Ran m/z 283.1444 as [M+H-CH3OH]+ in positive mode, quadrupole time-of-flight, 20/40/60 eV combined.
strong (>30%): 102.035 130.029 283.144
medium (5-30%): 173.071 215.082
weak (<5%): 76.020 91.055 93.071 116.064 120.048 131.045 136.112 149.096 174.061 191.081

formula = C18H22N2O3
smiles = c1(C(=O)N2CCOCC2C2CCCC2OC)ccc(C#N)cc1
